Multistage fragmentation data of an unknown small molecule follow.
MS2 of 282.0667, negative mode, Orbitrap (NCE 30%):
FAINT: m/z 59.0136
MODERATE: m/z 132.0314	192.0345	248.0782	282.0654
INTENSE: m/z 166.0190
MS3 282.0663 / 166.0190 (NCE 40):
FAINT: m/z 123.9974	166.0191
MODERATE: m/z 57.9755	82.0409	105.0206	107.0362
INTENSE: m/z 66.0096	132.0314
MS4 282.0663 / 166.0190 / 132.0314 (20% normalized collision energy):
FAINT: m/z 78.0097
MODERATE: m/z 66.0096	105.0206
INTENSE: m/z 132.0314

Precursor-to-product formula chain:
C10H12N5O3S-, minus C5H8O3 gives C5H4N5S-, minus H2S gives C5H2N5-
adduct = [M-H]-
formula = C10H13N5O3S
smiles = c1nc2c(S)nc(N)nc2n1C1CC(O)C(CO)O1
